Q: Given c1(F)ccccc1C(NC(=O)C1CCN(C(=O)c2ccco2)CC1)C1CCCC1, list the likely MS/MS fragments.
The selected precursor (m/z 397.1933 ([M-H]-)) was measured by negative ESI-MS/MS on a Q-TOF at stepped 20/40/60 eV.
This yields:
intense (above 30% of base peak):
203.0827, 377.1869, 397.1935
moderate (5-30%):
199.1006
faint (below 5%):
95.0313
Collision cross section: 202.1
